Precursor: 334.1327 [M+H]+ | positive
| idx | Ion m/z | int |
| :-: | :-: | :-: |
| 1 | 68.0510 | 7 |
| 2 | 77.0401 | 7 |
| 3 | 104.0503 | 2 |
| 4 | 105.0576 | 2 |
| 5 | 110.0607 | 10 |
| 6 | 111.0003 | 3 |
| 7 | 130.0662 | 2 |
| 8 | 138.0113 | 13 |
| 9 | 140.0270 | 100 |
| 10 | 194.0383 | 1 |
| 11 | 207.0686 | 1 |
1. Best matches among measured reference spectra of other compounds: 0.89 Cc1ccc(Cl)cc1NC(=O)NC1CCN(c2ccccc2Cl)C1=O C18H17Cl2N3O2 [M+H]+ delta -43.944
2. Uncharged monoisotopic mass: 333.1244
3. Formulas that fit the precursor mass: C17H20ClN3O2 (+3.1 ppm), C14H21ClF5N (-8.5 ppm), C18H15N5O2 (+8.6 ppm); 57 CHNOPSFCl formulas within 10 ppm
4. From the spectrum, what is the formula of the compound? C17H20ClN3O2
5. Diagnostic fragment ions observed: 77.0401 = phenyl
6. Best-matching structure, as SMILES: Cc1noc(C)c1CN(C)C1CCN(c2ccccc2Cl)C1=O
7. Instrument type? Bruker timsTOF Pro 2
8. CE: 60 eV
9. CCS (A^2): 178.8
